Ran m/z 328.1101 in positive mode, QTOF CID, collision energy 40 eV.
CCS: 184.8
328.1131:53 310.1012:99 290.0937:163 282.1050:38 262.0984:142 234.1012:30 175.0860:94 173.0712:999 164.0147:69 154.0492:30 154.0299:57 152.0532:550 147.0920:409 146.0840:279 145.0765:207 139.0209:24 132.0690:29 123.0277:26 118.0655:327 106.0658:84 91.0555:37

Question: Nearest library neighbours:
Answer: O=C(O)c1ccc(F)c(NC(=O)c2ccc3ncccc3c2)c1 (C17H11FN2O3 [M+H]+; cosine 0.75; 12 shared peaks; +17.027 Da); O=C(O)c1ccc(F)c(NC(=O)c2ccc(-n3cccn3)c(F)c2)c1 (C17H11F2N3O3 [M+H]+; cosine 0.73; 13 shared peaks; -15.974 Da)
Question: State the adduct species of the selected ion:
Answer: [M+H]+
Question: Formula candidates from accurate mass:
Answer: C17H14FN3O3 (+2.8 ppm), C16H19ClFNO3 (-2.8 ppm), C25H13N (-6.0 ppm), C10H17N9S2 (-6.1 ppm); 59 CHNOPSFCl formulas within 10 ppm
Question: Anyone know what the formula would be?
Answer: C17H14FN3O3
Question: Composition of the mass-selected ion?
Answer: C17H15FN3O3+
Question: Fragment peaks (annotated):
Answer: 173.0712 C10H9N2O+; 147.0920 C9H11N2+; 146.0840 C9H10N2+
Question: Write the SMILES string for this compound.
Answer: Cc1nc2cc(C(=O)Nc3cc(C(=O)O)ccc3F)ccc2n1C
